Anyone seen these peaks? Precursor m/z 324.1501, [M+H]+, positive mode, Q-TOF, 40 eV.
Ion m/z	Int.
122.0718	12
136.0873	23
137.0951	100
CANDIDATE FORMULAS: C13H26ClN3O2S (-1.9 ppm), C14H21N5O2S (+3.8 ppm), C11H19F2N5O4 (+7.2 ppm), C9H19F2N9S (-7.4 ppm); 36 CHNOPSFCl formulas within 10 ppm
FORMULA: C14H21N5O2S
PRECURSOR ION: C14H22N5O2S+
NAME: N-[5-(dimethylamino)pyridin-2-yl]-1-(2-methylpropyl)-1H-imidazole-4-sulfonamide
SMILES: CC(C)Cn1cnc(S(=O)(=O)Nc2ccc(N(C)C)cn2)c1
